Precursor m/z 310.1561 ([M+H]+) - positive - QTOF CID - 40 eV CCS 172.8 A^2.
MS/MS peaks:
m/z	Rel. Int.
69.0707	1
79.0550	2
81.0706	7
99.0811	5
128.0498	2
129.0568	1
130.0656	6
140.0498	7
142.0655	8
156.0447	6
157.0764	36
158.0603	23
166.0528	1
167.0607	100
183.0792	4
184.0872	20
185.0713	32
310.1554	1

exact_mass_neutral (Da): 309.1477. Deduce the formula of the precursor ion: C18H20N3O2+. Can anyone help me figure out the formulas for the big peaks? 184.0872 C11H10N3+, 142.0655 C10H8N+, 140.0498 C10H6N+. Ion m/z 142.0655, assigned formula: C10H8N+. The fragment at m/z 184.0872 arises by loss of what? C7H10O2. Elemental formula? C18H19N3O2. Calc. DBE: 11. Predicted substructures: benzene ring, pyridine. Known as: 8-{[5-(4-methyloxan-4-yl)-1,2,4-oxadiazol-3-yl]methyl}quinoline. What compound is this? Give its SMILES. CC1(c2nc(Cc3cccc4cccnc34)no2)CCOCC1.
